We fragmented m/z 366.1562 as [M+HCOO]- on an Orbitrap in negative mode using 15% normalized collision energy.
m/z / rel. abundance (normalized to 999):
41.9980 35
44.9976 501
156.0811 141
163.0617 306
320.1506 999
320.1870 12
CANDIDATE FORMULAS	C13H19F4N5 (+1.1 ppm), C15H25F2NO2S (+1.8 ppm), C18H19N5O (-3.0 ppm), C10H21ClFN9 (-3.9 ppm), C11H24N5O4P (+4.4 ppm); 12 CHNOPSFCl formulas within 5 ppm
FORMULA	C18H19N5O
NEUTRAL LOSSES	CH2O2 (formic acid from the adduct) to 320.1506
SMILES	O=C(NCCNc1ncccn1)C(c1ccccc1)n1cccc1
